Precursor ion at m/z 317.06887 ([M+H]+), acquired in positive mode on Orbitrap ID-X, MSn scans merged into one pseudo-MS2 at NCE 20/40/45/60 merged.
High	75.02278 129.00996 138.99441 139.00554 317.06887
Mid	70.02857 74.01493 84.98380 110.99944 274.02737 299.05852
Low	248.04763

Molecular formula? C16H13ClN2O3
Structure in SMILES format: c1ccc(Cl)cc1C(=O)Nc1ccc2c(c1)C(=O)NCCO2
